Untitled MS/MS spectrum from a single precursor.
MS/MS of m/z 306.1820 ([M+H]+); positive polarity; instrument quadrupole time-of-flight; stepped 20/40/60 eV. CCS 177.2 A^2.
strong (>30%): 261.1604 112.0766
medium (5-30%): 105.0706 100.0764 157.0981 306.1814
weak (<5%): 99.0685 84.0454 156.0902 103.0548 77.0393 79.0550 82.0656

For [M+H]+ the neutral molecule weighs 306.1820 - 1.0073 = 305.1747.
Note: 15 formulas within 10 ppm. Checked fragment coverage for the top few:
C9H23N9OS +0.3 ppm, 99%
C16H23N3O3 +2.6 ppm, 100%
C10H24N7O2P +5.9 ppm, 99%
C9H20FN9O2 +7.6 ppm, 99%
C16H23N3O3 is favoured by the fragmentation data (+2.6 ppm; RDBE 7).
Given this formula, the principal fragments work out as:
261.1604 C15H21N2O2+, loss of formamide (or NH3 + CO) (CH3NO)
157.0981 C7H13N2O2+, loss of C9H11NO
112.0766 C6H10NO+, loss of C10H14N2O2
105.0706 C8H9+, loss of C8H15N3O3
100.0764 C5H10NO+, loss of C11H14N2O2; methylene-morpholinium
99.0685 C5H9NO+, loss of C11H15N2O2
84.0454 C4H6NO+, loss of C12H18N2O2
Candidate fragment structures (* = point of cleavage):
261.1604 *C1C(C)OCCN1CC(=O)NCc1ccc(C)cc1
157.0981 *CN1CCOC(C)C1C(N)=O
112.0766 *CN1CCOC(C)C1*
105.0706 *Cc1ccc(C)cc1
The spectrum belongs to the C16H23N3O3 compound Cc1ccc(CNC(=O)CN2CCOC(C)C2C(N)=O)cc1.
